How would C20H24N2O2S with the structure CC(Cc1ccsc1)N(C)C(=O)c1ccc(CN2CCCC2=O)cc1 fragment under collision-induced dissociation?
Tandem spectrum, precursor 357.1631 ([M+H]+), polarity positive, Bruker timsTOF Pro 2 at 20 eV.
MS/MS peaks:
97.011 3
125.042 17
202.087 100
233.129 59
259.145 8
357.163 27
CCS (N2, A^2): 184.5
